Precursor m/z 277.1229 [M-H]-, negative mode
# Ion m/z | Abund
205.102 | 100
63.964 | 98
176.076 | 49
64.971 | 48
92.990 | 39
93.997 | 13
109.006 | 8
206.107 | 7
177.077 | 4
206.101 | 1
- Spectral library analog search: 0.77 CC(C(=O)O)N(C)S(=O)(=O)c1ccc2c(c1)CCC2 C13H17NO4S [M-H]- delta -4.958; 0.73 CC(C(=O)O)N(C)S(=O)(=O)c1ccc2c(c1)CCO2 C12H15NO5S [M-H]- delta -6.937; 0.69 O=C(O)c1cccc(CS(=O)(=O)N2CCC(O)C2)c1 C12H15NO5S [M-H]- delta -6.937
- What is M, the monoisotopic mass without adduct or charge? 278.1300
- Anyone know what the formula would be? C11H22N2O4S
- Main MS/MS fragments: 205.102 C8H17N2O2S-, 176.076 C7H14NO2S-, 63.964 O2S-
- Report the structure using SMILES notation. CCC1CCN(S(=O)(=O)N(C)C(C)C(=O)O)CC1
- MS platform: Bruker timsTOF Pro 2
- Which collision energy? 40 eV
- CCS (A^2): 164.4
